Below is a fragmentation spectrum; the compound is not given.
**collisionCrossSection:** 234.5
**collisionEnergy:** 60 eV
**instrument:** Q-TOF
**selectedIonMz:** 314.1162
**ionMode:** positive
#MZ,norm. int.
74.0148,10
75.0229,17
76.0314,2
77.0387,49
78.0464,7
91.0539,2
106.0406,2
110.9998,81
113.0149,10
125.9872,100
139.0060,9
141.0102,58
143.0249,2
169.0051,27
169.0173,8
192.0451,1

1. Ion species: [M+H]+
2. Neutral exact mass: 313.1081
3. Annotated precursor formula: C15H21ClNO4+
4. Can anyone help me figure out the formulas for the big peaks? 169.0051 C8H6ClO2+, 141.0102 C7H6ClO+, 125.9872 C6H3ClO+, 110.9998 C6H4Cl+, 77.0387 C6H5+
5. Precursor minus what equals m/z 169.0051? C7H15NO2
6. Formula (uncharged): C15H20ClNO4
7. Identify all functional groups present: amide; alcohol; methoxy; benzene ring; aryl chloride
8. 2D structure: COc1cc(C(=O)NCC2(CO)CCOCC2)ccc1Cl
